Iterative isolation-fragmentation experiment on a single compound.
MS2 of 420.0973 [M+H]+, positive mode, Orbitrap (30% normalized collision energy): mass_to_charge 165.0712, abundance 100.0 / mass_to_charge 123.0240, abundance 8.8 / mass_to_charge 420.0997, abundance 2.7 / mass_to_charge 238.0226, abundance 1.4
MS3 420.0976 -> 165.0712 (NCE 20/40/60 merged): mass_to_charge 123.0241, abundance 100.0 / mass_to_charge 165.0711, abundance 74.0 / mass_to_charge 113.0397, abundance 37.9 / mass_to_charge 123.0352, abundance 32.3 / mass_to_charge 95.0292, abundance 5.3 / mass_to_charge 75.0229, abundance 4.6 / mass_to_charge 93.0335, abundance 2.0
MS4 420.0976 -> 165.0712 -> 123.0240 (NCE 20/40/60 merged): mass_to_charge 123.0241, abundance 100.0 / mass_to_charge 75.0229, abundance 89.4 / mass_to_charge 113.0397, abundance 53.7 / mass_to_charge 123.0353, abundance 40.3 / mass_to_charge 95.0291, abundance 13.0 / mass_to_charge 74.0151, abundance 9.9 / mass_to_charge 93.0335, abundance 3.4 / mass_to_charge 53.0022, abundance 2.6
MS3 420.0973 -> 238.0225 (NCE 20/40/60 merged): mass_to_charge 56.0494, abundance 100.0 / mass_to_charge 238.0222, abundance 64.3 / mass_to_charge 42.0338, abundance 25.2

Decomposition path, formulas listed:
C21H24BrFNO2+ -(C11H14BrNO)-> C10H10FO+ -(C3H6)-> C7H4FO+
C21H24BrFNO2+ -(C10H11FO2)-> C11H13BrN+
FORMULA	C21H23BrFNO2
SMILES	c1cc(Br)ccc1C1(O)CCN(CCCC(=O)c2ccc(F)cc2)CC1
NAME	bromperidol
